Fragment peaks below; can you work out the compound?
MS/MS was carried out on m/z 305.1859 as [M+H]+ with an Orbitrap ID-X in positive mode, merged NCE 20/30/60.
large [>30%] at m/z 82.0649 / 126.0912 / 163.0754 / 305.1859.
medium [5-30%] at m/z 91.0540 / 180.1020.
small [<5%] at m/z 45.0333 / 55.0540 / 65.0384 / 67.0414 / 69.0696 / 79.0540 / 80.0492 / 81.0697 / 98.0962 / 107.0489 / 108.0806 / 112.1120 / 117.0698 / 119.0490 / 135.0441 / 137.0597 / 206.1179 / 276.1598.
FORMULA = C17H24N2O3
GROUPS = amide, secondary amine, benzene ring, pyrrolidine
SMILES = O=C(CCC1CCNC1)NCCc1ccc2c(c1)OCCO2
